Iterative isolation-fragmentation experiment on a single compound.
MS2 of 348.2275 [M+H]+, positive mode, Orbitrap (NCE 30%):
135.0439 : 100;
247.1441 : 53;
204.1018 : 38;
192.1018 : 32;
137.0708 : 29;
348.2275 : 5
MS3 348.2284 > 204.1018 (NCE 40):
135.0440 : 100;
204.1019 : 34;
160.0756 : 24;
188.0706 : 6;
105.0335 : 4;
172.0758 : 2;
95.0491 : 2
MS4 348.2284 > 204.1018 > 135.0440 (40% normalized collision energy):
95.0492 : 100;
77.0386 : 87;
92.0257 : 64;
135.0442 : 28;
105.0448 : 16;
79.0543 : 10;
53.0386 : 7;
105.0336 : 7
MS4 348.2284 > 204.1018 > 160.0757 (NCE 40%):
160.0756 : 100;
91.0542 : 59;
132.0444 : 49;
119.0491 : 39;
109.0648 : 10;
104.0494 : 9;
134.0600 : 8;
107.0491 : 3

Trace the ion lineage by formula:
C19H30N3O3+ -(C7H16N2O)-> C12H14NO2+ -(C4H7N)-> C8H7O2+
C19H30N3O3+ -(C7H16N2O)-> C12H14NO2+ -(C2H4O)-> C10H10NO+
Molecular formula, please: C19H29N3O3
Write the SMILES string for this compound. CCN(CC)C(=O)CN1CCCN(C(=O)c2ccccc2OC)CC1
